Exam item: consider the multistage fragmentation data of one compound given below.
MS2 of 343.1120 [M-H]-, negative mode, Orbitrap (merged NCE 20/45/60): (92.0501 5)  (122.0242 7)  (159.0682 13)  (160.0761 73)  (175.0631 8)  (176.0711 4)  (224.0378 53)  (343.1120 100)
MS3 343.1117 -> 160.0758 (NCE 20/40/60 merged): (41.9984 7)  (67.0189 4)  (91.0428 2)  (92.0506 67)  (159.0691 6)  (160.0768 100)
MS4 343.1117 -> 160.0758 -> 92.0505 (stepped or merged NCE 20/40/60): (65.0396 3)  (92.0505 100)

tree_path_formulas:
C18H19N2O3S- -(C8H9NO2S)-> C10H10NO- -(C4H4O)-> C6H6N-
Q: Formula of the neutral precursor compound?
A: C18H20N2O3S
Q: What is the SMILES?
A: Cc1cccc(C)c1NS(=O)(=O)c1ccc(NC(=O)C2CC2)cc1
